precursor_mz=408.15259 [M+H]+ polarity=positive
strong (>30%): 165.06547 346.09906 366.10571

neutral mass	407.1457
formula	C20H20F3N3O3
precursor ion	C20H21F3N3O3+
groups	amide, lactam, benzene ring, pyridine, piperazine, trifluoromethyl
smiles	CC(C)Oc1cncc(C(=O)N2CCNC(=O)C2c2ccc(C(F)(F)F)cc2)c1
instrument	Orbitrap ID-X
collision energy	NCE 30%
